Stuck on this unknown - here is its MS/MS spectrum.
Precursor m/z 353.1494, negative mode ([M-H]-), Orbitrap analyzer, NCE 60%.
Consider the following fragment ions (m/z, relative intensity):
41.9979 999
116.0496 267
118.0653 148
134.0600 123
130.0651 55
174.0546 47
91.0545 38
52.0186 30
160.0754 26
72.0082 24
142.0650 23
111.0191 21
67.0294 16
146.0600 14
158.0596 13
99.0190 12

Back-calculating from [M-H]-, 353.1494 + 1.0073 yields a neutral mass of 354.1567 Da.
Mass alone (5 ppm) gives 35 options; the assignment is C20H22N2O4, error -3.6 ppm, RDBE 11.
Reading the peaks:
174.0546 C10H8NO2-, loss of C10H13NO2
134.0600 C8H8NO-, loss of C12H13NO3
130.0651 C9H8N-, loss of C11H13NO4
118.0653 C8H8N-, loss of C12H13NO4
116.0496 C8H6N-, loss of C12H15NO4
91.0545 C7H7-, loss of C13H14N2O4
41.9979 CNO-, loss of C19H21NO3; cyanate
Fragment-to-structure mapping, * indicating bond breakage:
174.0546 *C(=O)CNC(=O)c1ccc(C)cc1
134.0600 *NC(=O)c1ccc(C)cc1
118.0653 *NC(*)Cc1ccccc1
116.0496 *NC(*)Cc1ccccc1
The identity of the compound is COC(=O)C(Cc1ccccc1)NC(=O)CNC(=O)c1ccc(C)cc1, formula C20H22N2O4.
